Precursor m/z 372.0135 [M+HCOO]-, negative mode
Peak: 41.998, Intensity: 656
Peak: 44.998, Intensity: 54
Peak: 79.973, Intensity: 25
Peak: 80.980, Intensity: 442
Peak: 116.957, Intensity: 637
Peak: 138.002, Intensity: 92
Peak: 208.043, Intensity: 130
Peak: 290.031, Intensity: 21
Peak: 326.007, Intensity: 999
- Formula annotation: C14H14ClNO2S2
- Structural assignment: O=C(NCC1(O)CCCc2sccc21)c1ccc(Cl)s1
- Instrument: Orbitrap ID-X, MSn scans merged into one pseudo-MS2
- Which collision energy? stepped or merged NCE 15/20/40/60
